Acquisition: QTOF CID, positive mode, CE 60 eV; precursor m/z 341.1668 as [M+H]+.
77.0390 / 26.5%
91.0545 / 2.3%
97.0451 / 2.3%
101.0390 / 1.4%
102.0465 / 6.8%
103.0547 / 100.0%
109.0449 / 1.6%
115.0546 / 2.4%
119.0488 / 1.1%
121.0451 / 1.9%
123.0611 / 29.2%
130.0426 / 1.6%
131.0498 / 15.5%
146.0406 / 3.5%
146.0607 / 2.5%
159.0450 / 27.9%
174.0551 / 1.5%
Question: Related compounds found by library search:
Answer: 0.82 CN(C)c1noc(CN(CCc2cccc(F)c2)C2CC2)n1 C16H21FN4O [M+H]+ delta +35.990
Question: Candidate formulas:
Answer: C20H21FN2O2 (+2.4 ppm), C13H18F2N8O (+6.9 ppm), C10H25N6O5P (-8.5 ppm), C18H20F4N2 (+9.6 ppm); 46 CHNOPSFCl formulas within 10 ppm
Question: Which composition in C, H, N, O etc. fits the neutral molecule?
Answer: C20H21FN2O2
Question: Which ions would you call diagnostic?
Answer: 91.0545 = benzyl/tropylium; 77.0390 = phenyl
Question: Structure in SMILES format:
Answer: CN(C)Cc1c(C(=O)NCCc2ccc(F)cc2)oc2ccccc12
